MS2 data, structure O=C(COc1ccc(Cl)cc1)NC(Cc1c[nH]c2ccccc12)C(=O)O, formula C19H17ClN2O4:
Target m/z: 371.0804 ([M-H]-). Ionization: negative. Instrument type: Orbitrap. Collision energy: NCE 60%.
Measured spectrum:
41.9979 (7%) 72.0083 (4%) 74.0239 (2%) 114.0187 (4%) 116.0496 (8%)
126.0106 (6%) 126.9946 (100%) 142.0651 (3%)
